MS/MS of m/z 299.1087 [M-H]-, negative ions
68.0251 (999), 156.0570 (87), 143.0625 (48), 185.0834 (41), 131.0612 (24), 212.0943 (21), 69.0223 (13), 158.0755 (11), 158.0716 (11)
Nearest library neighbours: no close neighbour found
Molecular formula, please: C14H16N6S
Write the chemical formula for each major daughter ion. 156.0570 C9H6N3-, 143.0625 C9H7N2-, 68.0251 C2H2N3-
SMILES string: c1(CNc2nc(CC)ns2)cccc(Cn2cncn2)c1
MS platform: Bruker timsTOF Pro 2
CE: 60 eV
Collision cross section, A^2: 177.1
